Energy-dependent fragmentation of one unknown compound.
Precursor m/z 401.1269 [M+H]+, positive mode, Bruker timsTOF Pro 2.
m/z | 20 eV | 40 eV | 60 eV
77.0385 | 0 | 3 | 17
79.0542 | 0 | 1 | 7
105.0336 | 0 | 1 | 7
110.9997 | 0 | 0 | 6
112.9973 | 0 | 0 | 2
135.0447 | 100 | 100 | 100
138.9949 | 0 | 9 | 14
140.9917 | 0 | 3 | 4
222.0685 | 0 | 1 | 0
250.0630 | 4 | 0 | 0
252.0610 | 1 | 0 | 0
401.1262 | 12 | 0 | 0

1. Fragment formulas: 138.9949 C7H4ClO+, 135.0447 C8H7O2+, 77.0385 C6H5+
2. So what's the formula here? C21H21ClN2O4
3. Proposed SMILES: O=C(NCc1ccc2c(c1)OCO2)C1CCCN(C(=O)c2ccc(Cl)cc2)C1
